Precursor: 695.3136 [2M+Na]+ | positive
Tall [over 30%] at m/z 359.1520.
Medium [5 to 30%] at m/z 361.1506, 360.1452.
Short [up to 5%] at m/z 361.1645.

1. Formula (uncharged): C16H24N4O2S
2. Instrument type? Bruker timsTOF Pro 2
3. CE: 40 eV
4. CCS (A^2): 260.6
